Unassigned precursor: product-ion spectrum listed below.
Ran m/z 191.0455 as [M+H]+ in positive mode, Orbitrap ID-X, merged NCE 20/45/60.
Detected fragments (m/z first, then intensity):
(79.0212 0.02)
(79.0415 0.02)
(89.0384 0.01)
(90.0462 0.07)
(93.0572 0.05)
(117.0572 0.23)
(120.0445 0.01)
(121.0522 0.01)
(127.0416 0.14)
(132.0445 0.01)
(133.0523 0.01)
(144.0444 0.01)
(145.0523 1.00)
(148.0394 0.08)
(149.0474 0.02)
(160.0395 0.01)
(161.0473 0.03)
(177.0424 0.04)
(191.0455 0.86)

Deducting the [M+H]+ adduct from the precursor gives 191.0455 - 1.0073 = 190.0382 Da.
Formula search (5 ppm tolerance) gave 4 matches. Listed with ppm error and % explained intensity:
C9H6N2O3 +2.0 ppm, 99%
C4H9F3N2OS -2.9 ppm, 1%
C7H8F2N2S +3.1 ppm, 11%
C6H7FN2O4 -4.0 ppm, 4%
C7H8F2N2S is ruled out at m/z 145.0523, a fragment that C9H6N2O3 explains as C9H7NO+.
Preferred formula C9H6N2O3 -- +2.0 ppm, RDBE 8, strongest fragment support.
MS2 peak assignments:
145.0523 C9H7NO+, loss of a nitro radical (NO2)
127.0416 C9H5N+, loss of H2NO3
117.0572 C8H7N+, loss of CNO3
Everything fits Nitroxoline, C9H6N2O3, SMILES O=[N+]([O-])c1ccc(O)c2ncccc12.
